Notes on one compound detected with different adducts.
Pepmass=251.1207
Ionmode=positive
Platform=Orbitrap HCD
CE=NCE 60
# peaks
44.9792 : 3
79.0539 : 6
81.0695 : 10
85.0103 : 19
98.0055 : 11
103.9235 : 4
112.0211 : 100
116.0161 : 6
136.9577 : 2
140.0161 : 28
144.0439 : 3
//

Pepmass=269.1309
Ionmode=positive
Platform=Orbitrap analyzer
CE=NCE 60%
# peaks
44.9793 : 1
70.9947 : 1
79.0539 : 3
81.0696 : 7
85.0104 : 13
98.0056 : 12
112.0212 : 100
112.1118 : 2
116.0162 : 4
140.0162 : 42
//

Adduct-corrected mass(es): 268.1240 from 251.1207 as [M+H-H2O]+; 268.1236 from 269.1309 as [M+H]+.
formula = C13H20N2O2S
fragments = from the [M+H-H2O]+ precursor, 140.0161 C6H6NOS+, 112.0211 C5H6NS+, 98.0055 C4H4NS+, 81.0695 C6H9+, 79.0539 C6H7+
smiles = CN(CC1(O)CCCC1)C(=O)CCc1cscn1
